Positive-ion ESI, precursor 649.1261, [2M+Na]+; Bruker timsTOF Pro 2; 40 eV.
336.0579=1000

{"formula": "C13H10F3N3O3"}
